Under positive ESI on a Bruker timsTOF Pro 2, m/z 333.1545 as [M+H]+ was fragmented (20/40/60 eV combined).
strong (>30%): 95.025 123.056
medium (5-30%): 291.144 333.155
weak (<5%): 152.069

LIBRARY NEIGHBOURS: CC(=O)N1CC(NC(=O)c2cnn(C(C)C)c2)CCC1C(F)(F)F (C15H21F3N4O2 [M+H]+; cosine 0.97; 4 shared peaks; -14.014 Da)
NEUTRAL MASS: 332.1460
FORMULA: C14H19F3N4O2
SMILES: CCn1cc(C(=O)NC2CCC(C(F)(F)F)N(C(C)=O)C2)cn1
